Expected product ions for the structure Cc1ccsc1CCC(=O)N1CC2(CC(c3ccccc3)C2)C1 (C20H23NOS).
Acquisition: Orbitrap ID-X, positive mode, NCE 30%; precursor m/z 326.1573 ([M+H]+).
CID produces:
tall, above 30% of base peak: 91.054 [C7H7+]; 111.026 [C6H7S+]; 129.070 [C10H9+]; 157.101 [C12H13+]; 174.128 [C12H16N+] | medium, 5-30%: 79.054 [C6H7+]; 115.054 [C9H7+]; 125.042 [C7H9S+]; 326.157 [C20H24NOS+] | short, below 5%: 82.065 [C5H8N+]; 142.078 [C11H10+]; 214.134
